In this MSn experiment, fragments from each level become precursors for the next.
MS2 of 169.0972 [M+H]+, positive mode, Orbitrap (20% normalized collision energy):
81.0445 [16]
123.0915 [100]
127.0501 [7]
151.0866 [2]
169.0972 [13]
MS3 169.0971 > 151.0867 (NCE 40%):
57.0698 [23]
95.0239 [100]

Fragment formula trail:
C8H13N2O2+ -(H2O)-> C8H11N2O+
Question: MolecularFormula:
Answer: C8H12N2O2
Question: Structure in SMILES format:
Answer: OC(=O)Cc1ccn(C(C)C)n1
